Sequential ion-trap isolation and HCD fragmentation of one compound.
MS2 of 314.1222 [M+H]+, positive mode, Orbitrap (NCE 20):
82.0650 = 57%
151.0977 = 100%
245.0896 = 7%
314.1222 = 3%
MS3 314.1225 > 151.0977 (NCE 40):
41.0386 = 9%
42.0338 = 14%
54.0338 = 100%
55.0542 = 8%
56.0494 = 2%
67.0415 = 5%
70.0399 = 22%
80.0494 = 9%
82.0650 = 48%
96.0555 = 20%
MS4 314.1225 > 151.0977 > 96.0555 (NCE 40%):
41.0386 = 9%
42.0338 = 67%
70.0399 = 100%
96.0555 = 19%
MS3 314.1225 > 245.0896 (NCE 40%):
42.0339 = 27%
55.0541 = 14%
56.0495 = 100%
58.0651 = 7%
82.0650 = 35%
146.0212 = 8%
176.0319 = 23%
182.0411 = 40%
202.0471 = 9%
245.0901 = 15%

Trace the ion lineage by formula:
C13H15F3N5O+ -(C6H4F3NO)-> C7H11N4+ -(C3H5N)-> C4H6N3+
C13H15F3N5O+ -(C2H3N3)-> C11H12F3N2O+
Which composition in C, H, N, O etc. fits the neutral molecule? C13H14F3N5O. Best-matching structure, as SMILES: FC(F)(F)c1cc(OC2CN(CCn3nccn3)C2)ccn1.
